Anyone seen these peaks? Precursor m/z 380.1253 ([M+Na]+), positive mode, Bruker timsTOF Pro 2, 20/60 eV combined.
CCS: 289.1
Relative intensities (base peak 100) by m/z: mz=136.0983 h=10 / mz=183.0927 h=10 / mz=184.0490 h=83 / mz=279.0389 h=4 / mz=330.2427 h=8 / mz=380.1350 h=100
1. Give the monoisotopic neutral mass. 357.1356
2. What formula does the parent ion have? C18H20ClN5NaO+
3. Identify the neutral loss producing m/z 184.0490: C10H13ClN2
4. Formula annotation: C18H20ClN5O
5. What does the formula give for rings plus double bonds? 11
6. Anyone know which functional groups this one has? aniline nitrogen, urea, benzene ring, piperazine, aryl chloride
7. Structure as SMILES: O=C(Nc1ccc(C2CC2)nn1)N1CCN(c2ccccc2Cl)CC1
